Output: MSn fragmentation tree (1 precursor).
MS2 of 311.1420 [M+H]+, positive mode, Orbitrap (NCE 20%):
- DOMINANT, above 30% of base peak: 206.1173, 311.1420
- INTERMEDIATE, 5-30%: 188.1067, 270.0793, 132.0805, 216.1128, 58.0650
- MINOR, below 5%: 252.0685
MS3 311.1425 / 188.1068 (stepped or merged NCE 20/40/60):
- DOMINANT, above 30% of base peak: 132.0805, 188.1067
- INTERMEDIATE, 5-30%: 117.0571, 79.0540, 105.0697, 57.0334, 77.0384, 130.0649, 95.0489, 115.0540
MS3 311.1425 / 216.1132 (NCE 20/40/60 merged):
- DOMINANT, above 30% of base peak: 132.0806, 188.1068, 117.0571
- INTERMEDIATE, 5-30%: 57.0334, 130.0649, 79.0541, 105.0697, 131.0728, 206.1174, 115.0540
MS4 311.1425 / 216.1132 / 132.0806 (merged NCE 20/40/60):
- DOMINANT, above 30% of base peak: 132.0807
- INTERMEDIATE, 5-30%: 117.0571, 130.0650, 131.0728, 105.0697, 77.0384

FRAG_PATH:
C15H23N2O3S+, minus C3H9NO2S gives C12H14NO+
formula	C15H22N2O3S
smiles	CCCNS(=O)(=O)c1cc2c(cc1C)CCN2C(=O)CC
name	5-METHYL-1-PROPANOYL-N-PROPYL-2,3-DIHYDRO-1H-INDOLE-6-SULFONAMIDE
